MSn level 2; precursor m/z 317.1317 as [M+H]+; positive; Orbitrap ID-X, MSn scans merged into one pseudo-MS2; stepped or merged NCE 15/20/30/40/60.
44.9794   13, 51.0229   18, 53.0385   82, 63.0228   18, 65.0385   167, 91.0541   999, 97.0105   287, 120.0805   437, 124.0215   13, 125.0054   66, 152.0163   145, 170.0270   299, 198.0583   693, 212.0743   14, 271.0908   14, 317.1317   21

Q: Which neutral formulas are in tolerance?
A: C17H20N2O2S (-0.4 ppm), C11H19F3N2O5 (-0.6 ppm), C8H22FN6O2PS (-0.7 ppm), C9H24N4O4S2 (+1.7 ppm), C11H23Cl2FN4O (+3.6 ppm); 25 CHNOPSFCl formulas within 5 ppm
Q: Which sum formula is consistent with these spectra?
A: C17H20N2O2S
Q: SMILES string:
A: CCOC(=O)c1c(N)sc2c1CCN(Cc1ccccc1)C2
Q: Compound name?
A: Tinoridine
